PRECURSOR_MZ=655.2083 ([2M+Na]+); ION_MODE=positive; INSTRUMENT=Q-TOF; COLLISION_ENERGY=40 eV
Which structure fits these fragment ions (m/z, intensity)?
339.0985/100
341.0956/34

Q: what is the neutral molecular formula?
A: C16H17ClN4O
